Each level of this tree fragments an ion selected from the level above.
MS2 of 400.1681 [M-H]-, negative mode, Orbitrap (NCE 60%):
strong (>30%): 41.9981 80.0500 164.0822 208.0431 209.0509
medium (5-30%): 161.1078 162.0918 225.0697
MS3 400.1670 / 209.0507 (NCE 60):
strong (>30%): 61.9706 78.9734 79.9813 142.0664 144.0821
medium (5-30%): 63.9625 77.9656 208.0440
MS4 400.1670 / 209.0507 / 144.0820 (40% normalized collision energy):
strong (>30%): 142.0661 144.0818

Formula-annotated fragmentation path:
C21H26N3O3S-, minus C11H15N2O gives C10H11NO2S-, minus HO2S gives C10H10N-
FORMULA: C21H27N3O3S
SMILES: CN(C)C(=O)c1cccc(CCNC2CCCc3ccc(S(N)(=O)=O)cc32)c1
